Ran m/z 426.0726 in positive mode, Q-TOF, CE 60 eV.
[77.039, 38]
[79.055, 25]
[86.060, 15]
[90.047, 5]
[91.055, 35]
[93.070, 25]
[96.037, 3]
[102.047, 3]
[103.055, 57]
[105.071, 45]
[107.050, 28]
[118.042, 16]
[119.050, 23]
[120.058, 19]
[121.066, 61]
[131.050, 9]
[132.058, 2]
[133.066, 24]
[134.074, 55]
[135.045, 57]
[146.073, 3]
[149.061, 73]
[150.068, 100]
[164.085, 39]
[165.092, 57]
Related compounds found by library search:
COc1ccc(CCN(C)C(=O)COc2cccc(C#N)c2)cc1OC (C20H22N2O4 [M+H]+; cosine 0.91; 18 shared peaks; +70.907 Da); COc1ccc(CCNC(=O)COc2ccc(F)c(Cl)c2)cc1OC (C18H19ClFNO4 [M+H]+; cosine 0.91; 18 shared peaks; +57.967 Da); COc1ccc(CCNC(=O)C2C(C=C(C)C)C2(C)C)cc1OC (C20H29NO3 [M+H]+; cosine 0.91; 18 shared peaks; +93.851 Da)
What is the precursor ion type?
[M+H]+
Neutral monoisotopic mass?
425.0638
Determine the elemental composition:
C19H21BrFNO4
Proposed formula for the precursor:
C19H22BrFNO4+
Which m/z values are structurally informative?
77.039 = phenyl
Candidate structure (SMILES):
COc1ccc(CCN(C)C(=O)COc2ccc(F)cc2Br)cc1OC
